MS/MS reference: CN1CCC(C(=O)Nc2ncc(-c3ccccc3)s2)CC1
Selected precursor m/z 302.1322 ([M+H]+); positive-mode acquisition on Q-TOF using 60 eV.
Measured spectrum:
70.0657 (55), 82.0657 (14), 91.0546 (15), 92.0499 (16), 93.0577 (87), 96.0814 (18), 98.0605 (26), 98.0968 (97), 106.0652 (21), 107.0733 (21), 108.0811 (100), 126.0918 (84)
Collision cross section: 174.9
